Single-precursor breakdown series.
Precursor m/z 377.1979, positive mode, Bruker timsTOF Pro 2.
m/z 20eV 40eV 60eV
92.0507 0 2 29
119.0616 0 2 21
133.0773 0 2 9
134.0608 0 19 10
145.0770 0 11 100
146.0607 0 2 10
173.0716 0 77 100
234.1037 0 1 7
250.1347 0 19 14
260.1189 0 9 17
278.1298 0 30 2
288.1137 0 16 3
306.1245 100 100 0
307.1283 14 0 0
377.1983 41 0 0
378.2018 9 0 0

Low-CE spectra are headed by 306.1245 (C18H16N3O2+); high-CE spectra are headed by 145.0770 (C9H9N2+).
{"adduct": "[M+H]+", "fragments": "306.1245 C18H16N3O2+, 288.1137 C18H14N3O+, 278.1298 C17H16N3O+, 260.1189 C17H14N3+, 250.1347 C16H16N3+, 173.0716 C10H9N2O+, 145.0770 C9H9N2+, 134.0608 C8H8NO+", "formula": "C22H24N4O2", "smiles": "Cc1cccc(NCc2cc(=O)n3cccc(C)c3n2)c1C(=O)N1CCCC1"}
